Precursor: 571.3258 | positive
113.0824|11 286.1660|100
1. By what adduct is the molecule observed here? [2M+H]+
2. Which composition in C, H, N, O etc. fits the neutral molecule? C15H19N5O
3. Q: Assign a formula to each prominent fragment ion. 286.1660 C15H20N5O+; 113.0824 C4H9N4+
4. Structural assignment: n1cnn(C)c1CNC(=O)NC1CC(c2ccccc2)C1
5. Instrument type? Bruker timsTOF Pro 2
6. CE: 20 eV
7. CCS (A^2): 227.5
